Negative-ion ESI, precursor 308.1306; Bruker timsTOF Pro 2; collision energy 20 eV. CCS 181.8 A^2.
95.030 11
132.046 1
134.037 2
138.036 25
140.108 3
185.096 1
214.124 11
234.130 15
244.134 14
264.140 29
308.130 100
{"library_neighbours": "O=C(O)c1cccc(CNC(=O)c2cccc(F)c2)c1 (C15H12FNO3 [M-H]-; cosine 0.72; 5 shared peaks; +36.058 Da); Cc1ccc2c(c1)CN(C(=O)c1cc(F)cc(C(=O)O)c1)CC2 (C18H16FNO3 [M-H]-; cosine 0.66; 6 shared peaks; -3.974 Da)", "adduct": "[M-H]-", "formula": "C16H20FNO4", "smiles": "CCCC1(CO)CCN(C(=O)c2ccc(C(=O)O)cc2F)C1"}
